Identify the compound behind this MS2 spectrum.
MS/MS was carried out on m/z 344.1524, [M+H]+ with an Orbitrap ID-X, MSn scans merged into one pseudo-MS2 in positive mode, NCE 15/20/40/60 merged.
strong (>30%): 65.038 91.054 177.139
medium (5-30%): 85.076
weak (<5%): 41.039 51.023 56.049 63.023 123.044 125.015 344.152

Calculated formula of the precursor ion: C19H23ClN3O+. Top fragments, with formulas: 177.139 C11H17N2+, 91.054 C7H7+, 65.038 C5H5+. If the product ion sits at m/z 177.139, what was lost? C8H6ClNO. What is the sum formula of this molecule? C19H22ClN3O. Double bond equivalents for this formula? 10. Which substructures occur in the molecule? tertiary amine; urea; benzene ring; piperazine; aryl chloride. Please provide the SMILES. O=C(NCc1ccc(Cl)cc1)N1CCN(Cc2ccccc2)CC1.
